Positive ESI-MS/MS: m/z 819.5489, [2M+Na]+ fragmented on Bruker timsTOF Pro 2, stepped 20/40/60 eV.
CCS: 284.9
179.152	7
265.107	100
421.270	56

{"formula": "C22H34N6O", "fragments": "421.270 C22H34N6NaO+, 265.107 C13H14N4NaO+, 179.152 C9H20N2Na+", "smiles": "CN(C)CCN(C(=O)Nc1cc(C(C)(C)C)nn1-c1ccccn1)C1CCCC1"}
